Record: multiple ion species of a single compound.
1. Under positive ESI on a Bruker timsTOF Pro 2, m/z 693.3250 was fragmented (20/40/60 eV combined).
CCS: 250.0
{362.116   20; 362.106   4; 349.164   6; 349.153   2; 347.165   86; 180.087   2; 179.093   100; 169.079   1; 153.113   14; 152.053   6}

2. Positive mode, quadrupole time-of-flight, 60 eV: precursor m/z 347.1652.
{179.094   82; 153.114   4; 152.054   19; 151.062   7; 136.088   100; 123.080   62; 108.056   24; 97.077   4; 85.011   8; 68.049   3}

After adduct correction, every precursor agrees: 346.1589 from 693.3250 as [2M+H]+, 346.1579 from 347.1652 as [M+H]+.
formula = C16H22N6OS
fragments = from the [M+H]+ precursor, 179.094 C8H11N4O+, 152.054 C8H10NS+, 151.062 C6H7N4O+, 136.088 C7H10N3+, 108.056 C5H6N3+
smiles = CC(NC(=O)NCCc1nnc2n1CCC2)c1csc(C2CC2)n1
